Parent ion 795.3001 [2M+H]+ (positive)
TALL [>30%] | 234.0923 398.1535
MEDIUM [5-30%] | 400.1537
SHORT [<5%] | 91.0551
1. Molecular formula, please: C21H23N3O3S
2. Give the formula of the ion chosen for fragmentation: C42H47N6O6S2+
3. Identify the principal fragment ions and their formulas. 398.1535 C21H24N3O3S+, 234.0923 C16H12NO+
4. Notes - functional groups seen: amide, sulfonamide, benzene ring, indole
5. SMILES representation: O=C(NCCN1CCCS1(=O)=O)c1cn(Cc2ccccc2)c2ccccc12
6. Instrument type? Bruker timsTOF Pro 2
7. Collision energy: 20/40/60 eV combined
8. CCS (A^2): 267.6
